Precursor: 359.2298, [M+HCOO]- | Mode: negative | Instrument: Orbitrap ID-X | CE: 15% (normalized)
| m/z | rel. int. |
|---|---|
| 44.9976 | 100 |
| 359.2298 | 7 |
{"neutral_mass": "314.2318", "formula": "C15H30N4O3", "precursor_ion": "C16H31N4O5-", "groups": "methoxy, urea, piperidine", "smiles": "COCCNC(=O)NCC1CCN(C(=O)NC(C)(C)C)CC1"}
